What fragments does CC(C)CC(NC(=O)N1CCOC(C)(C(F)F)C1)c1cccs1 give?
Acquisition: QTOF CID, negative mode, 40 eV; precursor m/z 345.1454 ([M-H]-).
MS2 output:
strong (>30%): 83.050 [C5H7O-] 93.016 [C3H3F2O-] 110.062
medium (5-30%): 80.051 82.997 92.051 [C6H6N-]
weak (<5%): 108.045 [C6H6NO-] 108.047 150.073 151.060
CCS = 180.6
